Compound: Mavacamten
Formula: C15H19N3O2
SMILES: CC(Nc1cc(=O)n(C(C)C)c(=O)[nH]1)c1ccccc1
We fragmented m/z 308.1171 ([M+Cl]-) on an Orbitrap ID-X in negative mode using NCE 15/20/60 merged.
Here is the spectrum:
mz | intensity
:-: | :-:
272.1394 | 100.0
172.0642 | 3.1
168.0778 | 3.7
83.0247 | 2.0
82.0659 | 2.3
41.9981 | 8.2
